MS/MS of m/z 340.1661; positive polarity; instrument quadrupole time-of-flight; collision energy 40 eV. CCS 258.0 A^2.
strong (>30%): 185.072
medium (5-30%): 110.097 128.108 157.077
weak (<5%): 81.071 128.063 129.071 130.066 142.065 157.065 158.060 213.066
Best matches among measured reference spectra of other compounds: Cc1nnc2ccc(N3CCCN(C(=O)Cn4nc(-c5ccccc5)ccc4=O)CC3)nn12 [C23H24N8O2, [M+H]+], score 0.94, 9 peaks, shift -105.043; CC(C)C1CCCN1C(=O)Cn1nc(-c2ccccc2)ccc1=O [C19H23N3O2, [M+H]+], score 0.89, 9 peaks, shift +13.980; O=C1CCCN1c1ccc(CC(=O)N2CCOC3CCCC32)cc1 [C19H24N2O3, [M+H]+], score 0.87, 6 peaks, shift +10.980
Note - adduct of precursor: [M+H]+
Formula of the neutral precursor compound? C19H21N3O3
Proposed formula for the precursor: C19H22N3O3+
Key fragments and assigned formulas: 213.066 C12H9N2O2+; 185.072 C11H9N2O+; 157.077 C10H9N2+; 130.066 C9H8N+; 128.108 C7H14NO+; 110.097 C7H12N+
functional_groups: amide; alcohol; benzene ring; pyrrolidine
Candidate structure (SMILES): c1cccc(-c2ccc(=O)n(CC(=O)N3CC4CCC(O)C4C3)n2)c1
